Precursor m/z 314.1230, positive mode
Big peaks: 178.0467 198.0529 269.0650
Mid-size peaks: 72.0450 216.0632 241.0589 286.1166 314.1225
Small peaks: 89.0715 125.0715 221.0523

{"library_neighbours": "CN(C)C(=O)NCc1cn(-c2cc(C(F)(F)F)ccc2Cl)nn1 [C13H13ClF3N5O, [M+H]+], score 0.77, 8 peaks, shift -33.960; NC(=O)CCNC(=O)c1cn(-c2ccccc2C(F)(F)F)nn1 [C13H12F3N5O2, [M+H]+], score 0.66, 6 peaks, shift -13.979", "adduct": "[M+H]+", "formula": "C13H14F3N5O", "fragments": "269.0650 C11H8F3N4O+, 72.0450 C3H6NO+", "rdbe": "8", "smiles": "FC(F)(F)c1ccccc1-n1cc(CNC(=O)N(C)C)nn1", "instrument": "Bruker timsTOF Pro 2", "collision_energy": "20 eV", "ccs": "166.2"}
